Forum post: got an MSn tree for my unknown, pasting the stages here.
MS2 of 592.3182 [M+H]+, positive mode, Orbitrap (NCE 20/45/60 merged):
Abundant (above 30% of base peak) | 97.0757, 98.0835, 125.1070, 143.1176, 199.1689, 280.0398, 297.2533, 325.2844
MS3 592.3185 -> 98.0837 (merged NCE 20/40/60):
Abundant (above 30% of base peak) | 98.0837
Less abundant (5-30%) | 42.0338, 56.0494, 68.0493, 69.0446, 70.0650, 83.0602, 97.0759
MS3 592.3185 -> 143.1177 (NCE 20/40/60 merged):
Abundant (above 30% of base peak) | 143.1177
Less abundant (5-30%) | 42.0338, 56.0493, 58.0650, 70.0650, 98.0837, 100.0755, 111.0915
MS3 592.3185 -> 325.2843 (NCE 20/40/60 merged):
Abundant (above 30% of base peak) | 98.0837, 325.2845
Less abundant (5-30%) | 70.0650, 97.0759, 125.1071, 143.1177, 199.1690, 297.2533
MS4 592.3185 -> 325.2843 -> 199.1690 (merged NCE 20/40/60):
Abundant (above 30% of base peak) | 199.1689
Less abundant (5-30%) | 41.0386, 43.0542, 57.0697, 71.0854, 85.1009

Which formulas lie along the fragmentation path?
C32H45F3N3O2S+ -(C27H35F3NO2S)-> C5H10N2+
C32H45F3N3O2S+ -(C25H30F3NOS)-> C7H15N2O+
C32H45F3N3O2S+ -(C13H8F3NS)-> C19H37N2O2+ -(C7H14N2)-> C12H23O2+
Formula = C32H44F3N3O2S
Name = Fluphenazine decanoate
Smiles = c1cccc2c1N(CCCN1CCN(CCOC(=O)CCCCCCCCC)CC1)c1cc(C(F)(F)F)ccc1S2
